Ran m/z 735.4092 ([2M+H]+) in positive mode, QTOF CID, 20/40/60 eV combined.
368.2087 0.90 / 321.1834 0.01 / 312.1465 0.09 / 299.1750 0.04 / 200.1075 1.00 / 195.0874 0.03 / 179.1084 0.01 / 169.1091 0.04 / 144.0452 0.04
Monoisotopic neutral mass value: 367.2008
Deduce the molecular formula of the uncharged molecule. C20H25N5O2
Formula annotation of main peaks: 368.2087 C20H26N5O2+, 312.1465 C16H18N5O2+, 299.1750 C18H23N2O2+, 200.1075 C13H14NO+, 144.0452 C9H6NO+
Enter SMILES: CC(C)(C)c1ccc2cc(C(=O)N3CCOC(Cn4ccnn4)C3)[nH]c2c1
